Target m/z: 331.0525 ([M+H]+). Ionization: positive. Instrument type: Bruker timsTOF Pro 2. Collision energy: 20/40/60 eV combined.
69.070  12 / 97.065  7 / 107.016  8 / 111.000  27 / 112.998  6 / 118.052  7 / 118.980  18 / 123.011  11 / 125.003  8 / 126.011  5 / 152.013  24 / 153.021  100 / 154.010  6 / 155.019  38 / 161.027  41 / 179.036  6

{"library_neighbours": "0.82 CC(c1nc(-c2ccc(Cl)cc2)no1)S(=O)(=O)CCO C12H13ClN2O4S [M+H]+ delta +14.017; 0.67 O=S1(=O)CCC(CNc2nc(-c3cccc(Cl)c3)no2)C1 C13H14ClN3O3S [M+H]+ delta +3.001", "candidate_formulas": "C6H14F4N4O3S2 (+2.7 ppm), C10H18O8S2 (+2.8 ppm), C13H15ClN2O4S (+3.4 ppm), C17H9F3N2S (+4.1 ppm), C12H14ClF3O5 (-9.0 ppm); 109 CHNOPSFCl formulas within 10 ppm", "formula": "C13H15ClN2O4S", "smiles": "CC(c1nc(-c2ccc(Cl)cc2)no1)S(=O)(=O)CCCO", "name": "3-{1-[3-(4-chlorophenyl)-1,2,4-oxadiazol-5-yl]ethanesulfonyl}propan-1-ol"}
